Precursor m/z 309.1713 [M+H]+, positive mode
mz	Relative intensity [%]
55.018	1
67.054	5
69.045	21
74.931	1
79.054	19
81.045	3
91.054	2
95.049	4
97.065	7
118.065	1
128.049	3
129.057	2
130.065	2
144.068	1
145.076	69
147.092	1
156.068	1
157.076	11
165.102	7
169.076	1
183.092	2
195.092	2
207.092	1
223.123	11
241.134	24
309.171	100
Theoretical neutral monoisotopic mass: 308.1637. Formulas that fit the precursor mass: C18H20N4O (+1.0 ppm), C15H29FOS2 (-1.2 ppm), C14H25FO6 (+1.6 ppm), C15H21FN4O2 (-2.7 ppm), C8H21FN10S (-4.9 ppm); 12 CHNOPSFCl formulas within 5 ppm. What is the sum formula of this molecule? C18H20N4O. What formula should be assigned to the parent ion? C18H21N4O+. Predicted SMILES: C1(Cn2cccn2)CC(O)C(Nc2ccnc3ccccc23)C1. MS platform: Orbitrap ID-X, MSn scans merged into one pseudo-MS2. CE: NCE 20/40/45/60 merged.
